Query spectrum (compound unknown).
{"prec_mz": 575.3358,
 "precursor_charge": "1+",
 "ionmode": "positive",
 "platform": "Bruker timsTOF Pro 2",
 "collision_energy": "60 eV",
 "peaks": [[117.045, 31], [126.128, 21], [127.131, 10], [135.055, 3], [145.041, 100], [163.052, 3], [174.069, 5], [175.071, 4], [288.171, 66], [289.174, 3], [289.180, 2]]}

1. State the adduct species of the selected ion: [2M+H]+
2. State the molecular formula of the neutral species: C16H21N3O2
3. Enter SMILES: CCC1(CO)CCN(C(=O)c2ccc3cc[nH]c3n2)CC1
